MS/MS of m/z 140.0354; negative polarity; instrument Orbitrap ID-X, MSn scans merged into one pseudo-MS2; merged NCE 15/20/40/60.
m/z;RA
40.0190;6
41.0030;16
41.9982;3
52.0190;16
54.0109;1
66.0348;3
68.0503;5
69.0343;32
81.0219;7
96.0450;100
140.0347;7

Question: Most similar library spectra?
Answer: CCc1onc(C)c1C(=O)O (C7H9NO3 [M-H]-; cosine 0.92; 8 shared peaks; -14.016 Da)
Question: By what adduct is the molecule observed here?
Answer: [M-H]-
Question: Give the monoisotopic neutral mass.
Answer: 141.0426
Question: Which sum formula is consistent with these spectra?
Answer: C6H7NO3
Question: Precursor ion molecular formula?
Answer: C6H6NO3-
Question: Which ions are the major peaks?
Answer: 96.0450 C5H6NO-, 81.0219 C4H3NO-, 68.0503 C4H6N-, 52.0190 C3H2N-, 40.0190 C2H2N-
Question: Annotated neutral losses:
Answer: CO2 (carbon dioxide) to 96.0450
Question: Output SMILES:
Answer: CCc1ncoc1C(=O)O
Question: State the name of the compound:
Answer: 4-ETHYL-1,3-OXAZOLE-5-CARBOXYLIC ACID
